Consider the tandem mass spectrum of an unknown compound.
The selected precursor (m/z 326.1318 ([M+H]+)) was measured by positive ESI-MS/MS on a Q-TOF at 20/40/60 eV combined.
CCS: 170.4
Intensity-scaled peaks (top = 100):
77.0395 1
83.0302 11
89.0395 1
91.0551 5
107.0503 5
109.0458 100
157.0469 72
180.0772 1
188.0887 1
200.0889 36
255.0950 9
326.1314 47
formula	C15H17F2N3O3
name	2-({[2-(difluoromethoxy)phenyl]methyl}(methyl)amino)-N-(5-methyl-1,2-oxazol-3-yl)acetamide
smiles	Cc1cc(NC(=O)CN(C)Cc2ccccc2OC(F)F)no1
